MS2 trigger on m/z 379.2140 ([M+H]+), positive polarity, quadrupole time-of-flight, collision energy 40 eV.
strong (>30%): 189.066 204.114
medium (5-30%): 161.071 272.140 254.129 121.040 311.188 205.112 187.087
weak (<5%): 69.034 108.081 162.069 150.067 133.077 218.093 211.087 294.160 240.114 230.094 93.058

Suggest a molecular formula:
C22H26N4O2
Predicted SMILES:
Cc1cccc(NC2CCN(C(=O)c3ccnc(NC(=O)C4CC4)c3)CC2)c1
